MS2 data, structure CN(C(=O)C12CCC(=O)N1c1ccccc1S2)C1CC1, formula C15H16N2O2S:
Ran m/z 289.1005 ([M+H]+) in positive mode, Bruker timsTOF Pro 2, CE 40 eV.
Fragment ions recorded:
MEDIUM | 148.0192; 148.0241
TALL | 162.0365 [C9H8NS+]; 190.0324 [C10H8NOS+]
